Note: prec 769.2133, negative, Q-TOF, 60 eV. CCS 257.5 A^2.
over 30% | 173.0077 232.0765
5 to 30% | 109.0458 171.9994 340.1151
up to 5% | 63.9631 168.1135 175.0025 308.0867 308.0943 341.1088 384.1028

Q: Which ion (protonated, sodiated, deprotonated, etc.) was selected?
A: [2M-H]-
Q: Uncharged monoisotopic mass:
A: 385.1108
Q: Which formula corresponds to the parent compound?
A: C16H20FN3O5S
Q: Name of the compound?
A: 3-fluoro-5-{[1-(2-methoxyethyl)-3,5-dimethyl-1H-pyrazol-4-yl]sulfamoyl}-2-methylbenzoic acid
Q: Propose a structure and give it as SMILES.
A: COCCn1nc(C)c(NS(=O)(=O)c2cc(F)c(C)c(C(=O)O)c2)c1C
